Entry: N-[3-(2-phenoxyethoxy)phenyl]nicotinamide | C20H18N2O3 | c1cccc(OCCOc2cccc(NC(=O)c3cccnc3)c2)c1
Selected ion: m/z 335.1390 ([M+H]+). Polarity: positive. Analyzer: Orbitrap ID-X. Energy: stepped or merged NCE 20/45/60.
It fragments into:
major at m/z 106.0286 [C6H4NO+], 335.1389 [C20H19N2O3+].
moderate at m/z 78.0336 [C5H4N+], 91.0540 [C7H7+], 93.0697 [C7H9+], 95.0490 [C6H7O+], 103.0540 [C8H7+], 105.0445 [C6H5N2+], 121.0647 [C8H9O+], 215.0816 [C12H11N2O2+], 241.0972 [C14H13N2O2+].
minor at m/z 96.0442.
